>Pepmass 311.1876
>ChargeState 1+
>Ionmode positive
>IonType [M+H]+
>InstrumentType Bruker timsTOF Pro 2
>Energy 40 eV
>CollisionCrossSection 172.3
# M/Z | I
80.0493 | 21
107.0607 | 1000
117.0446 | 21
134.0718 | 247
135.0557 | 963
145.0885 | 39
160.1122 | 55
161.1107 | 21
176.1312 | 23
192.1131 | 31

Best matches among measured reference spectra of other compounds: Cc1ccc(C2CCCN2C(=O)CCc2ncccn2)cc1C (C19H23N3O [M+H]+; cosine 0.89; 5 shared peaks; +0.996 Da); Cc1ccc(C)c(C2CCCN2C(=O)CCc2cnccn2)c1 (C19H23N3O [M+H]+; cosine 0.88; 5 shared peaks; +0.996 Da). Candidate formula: C18H22N4O. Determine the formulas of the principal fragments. 135.0557 C7H7N2O+; 134.0718 C7H8N3+; 107.0607 C6H7N2+. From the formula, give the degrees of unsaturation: 10. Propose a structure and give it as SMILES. CC1CN(C)c2ccccc2CN1C(=O)CCc1ncccn1.
